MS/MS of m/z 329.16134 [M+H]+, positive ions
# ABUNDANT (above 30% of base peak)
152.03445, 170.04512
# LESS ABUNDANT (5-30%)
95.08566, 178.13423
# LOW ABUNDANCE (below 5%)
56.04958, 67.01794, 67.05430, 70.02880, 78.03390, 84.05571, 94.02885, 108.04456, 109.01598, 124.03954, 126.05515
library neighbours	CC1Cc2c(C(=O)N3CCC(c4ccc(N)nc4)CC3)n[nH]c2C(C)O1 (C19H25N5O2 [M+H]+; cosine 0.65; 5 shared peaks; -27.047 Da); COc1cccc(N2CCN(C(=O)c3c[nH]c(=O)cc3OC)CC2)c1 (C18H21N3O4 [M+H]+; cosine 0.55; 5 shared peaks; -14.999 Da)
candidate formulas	C17H20N4O3 (+1.6 ppm), C12H21ClN8O (+4.2 ppm), C13H28O7S (-4.6 ppm); 21 CHNOPSFCl formulas within 5 ppm
formula	C17H20N4O3
fragments	178.13423 C10H16N3+, 152.03445 C7H6NO3+, 95.08566 C7H11+
smiles	COc1cc[nH]c(=O)c1C(=O)Nc1cc(C2CC3CCC2C3)[nH]n1
name	N-(5-{bicyclo[2.2.1]heptan-2-yl}-1H-pyrazol-3-yl)-4-methoxy-2-oxo-1,2-dihydropyridine-3-carboxamide
instrument	Orbitrap ID-X
collision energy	NCE 60
